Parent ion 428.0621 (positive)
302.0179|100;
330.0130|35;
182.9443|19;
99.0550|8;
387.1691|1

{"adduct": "[M+H]+", "neutral_mass": "427.0532", "formula": "C20H18BrN3O3", "smiles": "c1(NC(=O)C(Cc2ccccc2)NC(=O)c2ccccc2Br)cc(C)on1", "instrument": "Orbitrap ID-X", "collision_energy": "15% (normalized)"}
